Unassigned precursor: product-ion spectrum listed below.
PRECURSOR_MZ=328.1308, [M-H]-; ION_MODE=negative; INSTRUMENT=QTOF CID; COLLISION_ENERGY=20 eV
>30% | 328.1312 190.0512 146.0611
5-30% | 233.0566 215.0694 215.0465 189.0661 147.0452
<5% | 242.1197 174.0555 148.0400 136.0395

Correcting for [M-H]-, the parent compound comes out at 328.1308 + 1.0073 = 329.1381 Da.
Entry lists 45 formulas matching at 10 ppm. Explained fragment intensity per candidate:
C10H19N9O2S -0.5 ppm, 96%
C17H19N3O4 +1.6 ppm, 100%
C15H24NO5P -3.4 ppm, 95%
C11H20N7O3P +4.7 ppm, 97%
C8H18F3N9S +6.9 ppm, 100%
Tied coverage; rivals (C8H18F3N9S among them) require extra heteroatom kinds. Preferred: C17H19N3O4, +1.6 ppm, RDBE 10.
Subformula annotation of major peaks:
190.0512 C10H8NO3-, loss of C7H10N2O
189.0661 C10H9N2O2-, loss of C7H9NO2
148.0400 C8H6NO2-, loss of C9H12N2O2
147.0452 C9H7O2-, loss of C8H11N3O2
146.0611 C9H8NO-, loss of C8H10N2O3
Suggested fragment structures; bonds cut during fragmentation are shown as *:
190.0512 *CCC(=O)Nc1ccc(C(=O)O)cc1
148.0400 *C(=O)Nc1ccc(C(*)=O)cc1
146.0611 *CCC(=O)Nc1ccc(*)cc1
Record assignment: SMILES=O=C(CCc1nc(C2CCCC2)no1)Nc1ccc(C(=O)O)cc1; formula=C17H19N3O4
